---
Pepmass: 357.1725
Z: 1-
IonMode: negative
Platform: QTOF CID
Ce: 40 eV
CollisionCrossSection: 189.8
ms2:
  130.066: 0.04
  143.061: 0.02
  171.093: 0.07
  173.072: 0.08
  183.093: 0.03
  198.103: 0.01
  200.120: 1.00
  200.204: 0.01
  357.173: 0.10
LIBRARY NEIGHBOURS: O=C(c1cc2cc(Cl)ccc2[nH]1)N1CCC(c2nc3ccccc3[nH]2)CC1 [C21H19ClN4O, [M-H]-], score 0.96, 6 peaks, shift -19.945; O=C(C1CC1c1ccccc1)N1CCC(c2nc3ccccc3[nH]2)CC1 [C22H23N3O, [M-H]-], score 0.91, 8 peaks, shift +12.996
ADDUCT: [M-H]-
NEUTRAL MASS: 358.1794
CANDIDATE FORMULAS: C22H22N4O (+1.2 ppm), C16H29F3O3S (+2.3 ppm), C21H27ClN2O (-3.9 ppm), C19H28F2O2S (+5.5 ppm); 59 CHNOPSFCl formulas within 10 ppm
FORMULA: C22H22N4O
FRAGMENTS: 200.120 C12H14N3-, 183.093 C12H11N2-, 173.072 C10H9N2O-, 171.093 C11H11N2-, 130.066 C9H8N-
GROUPS: amide, benzene ring, indole, piperidine, imidazole
SMILES: Cc1ccc2cc(C(=O)N3CCC(c4nc5ccccc5[nH]4)CC3)[nH]c2c1
